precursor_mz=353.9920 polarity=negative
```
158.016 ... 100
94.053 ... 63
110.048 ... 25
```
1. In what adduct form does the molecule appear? [M-H]-
2. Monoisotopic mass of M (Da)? 354.9990
3. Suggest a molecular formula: C13H14BrN3O2S
4. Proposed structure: Cc1n[nH]c(C)c1S(=O)(=O)N1CCc2c(Br)cccc21
5. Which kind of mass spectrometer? Bruker timsTOF Pro 2
6. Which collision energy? 40 eV
7. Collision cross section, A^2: 177.7
